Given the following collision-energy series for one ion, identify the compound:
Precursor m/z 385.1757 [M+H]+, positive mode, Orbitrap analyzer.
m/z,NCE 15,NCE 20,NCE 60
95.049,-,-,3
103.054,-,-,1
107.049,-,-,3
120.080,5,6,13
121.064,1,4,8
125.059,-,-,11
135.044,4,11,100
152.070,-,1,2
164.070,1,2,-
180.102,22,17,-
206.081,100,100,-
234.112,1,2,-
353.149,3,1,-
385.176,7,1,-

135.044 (C8H7O2+) becomes the base peak at high energy, while 206.081 (C11H12NO3+) holds that role at low energy.
Assign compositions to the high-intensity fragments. 206.081 C11H12NO3+; 180.102 C10H14NO2+; 135.044 C8H7O2+; 120.080 C8H10N+. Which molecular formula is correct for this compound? C21H24N2O5. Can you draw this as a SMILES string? COC(=O)C(Cc1ccccc1)NC(=O)CCNC(=O)c1cccc(OC)c1.
